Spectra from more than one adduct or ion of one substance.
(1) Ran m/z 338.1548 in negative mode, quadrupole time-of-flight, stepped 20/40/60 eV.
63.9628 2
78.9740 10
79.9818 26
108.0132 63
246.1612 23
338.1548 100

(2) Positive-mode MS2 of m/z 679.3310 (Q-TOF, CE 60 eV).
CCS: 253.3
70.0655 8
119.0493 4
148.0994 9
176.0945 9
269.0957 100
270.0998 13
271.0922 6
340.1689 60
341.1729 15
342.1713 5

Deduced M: 339.1621 from 338.1548 as [M-H]-, 339.1619 from 679.3310 as [2M+H]+.
Write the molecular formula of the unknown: C16H25N3O3S. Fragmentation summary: from the [2M+H]+ precursor, 340.1689 C16H26N3O3S+; 269.0957 C12H17N2O3S+; 148.0994 C9H12N2+; 119.0493 C8H7O+; 70.0655 C4H8N+. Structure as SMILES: c1(C(=O)NCCNS(=O)(=O)CC)ccc(CN2CCCC2)cc1.
